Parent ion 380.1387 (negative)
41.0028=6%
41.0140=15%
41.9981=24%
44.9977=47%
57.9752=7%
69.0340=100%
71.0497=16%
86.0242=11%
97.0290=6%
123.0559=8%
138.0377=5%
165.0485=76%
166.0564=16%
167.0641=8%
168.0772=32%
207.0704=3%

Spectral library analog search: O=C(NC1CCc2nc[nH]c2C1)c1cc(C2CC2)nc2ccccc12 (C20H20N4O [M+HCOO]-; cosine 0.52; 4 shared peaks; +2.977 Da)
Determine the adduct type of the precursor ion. [M+HCOO]-
What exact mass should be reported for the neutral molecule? 335.1416
Formulas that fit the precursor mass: C12H19F2N5O4 (0.0 ppm), C10H22ClN9S (-0.7 ppm), C16H22N3O3P (+1.8 ppm), C15H21N5O2S (-3.3 ppm), C16H27Cl2NO2 (-4.1 ppm); 24 CHNOPSFCl formulas within 5 ppm
Give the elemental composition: C15H21N5O2S
What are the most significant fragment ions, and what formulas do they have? 71.0497 C4H7O-; 69.0340 C4H5O-; 41.9981 CNO-
SMILES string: C1CCCC1c1cn2nc(N3CCC(O)(C(N)=O)CC3)sc2n1
MS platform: Orbitrap ID-X
Collision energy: NCE 60
